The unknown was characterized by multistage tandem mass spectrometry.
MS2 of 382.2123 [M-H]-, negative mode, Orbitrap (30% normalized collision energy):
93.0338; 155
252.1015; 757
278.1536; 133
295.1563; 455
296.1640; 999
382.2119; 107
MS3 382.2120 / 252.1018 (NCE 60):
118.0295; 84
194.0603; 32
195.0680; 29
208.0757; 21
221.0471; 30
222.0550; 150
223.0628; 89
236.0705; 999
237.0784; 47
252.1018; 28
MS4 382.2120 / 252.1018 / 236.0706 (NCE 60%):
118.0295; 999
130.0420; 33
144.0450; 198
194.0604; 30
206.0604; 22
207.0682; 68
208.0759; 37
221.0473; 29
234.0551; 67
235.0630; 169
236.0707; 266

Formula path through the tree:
C22H28N3O3-, minus C6H14N2O gives C16H14NO2-, minus CH4 gives C15H10NO2-
Formula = C22H29N3O3
Smiles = CC(Oc1ccc(C(=O)Nc2c(C(C)C)cccc2C(C)C)cc1)C(=O)NN
